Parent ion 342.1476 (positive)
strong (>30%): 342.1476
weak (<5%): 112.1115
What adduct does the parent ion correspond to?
[M+H]+
Identify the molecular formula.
C15H23N3O4S
What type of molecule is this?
Benzenoids > Benzene and substituted derivatives > Benzenesulfonamides
Which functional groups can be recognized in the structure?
amide; methoxy; tertiary amine; sulfonamide; benzene ring; pyrrolidine
SMILES:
CCN1CCCC1CNC(=O)c1cc(S(N)(=O)=O)ccc1OC
Proper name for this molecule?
Levosulpiride
MS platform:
Orbitrap ID-X
Energy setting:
NCE 15
